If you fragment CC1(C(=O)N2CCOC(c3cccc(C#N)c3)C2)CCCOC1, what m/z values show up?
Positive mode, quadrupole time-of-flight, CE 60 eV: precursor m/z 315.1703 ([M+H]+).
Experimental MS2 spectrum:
+++ (above 30% of base peak): m/z 99.0811; 79.0553; 116.0508; 81.0712
++ (5-30%): m/z 118.0663; 117.0578; 128.0493; 89.0387
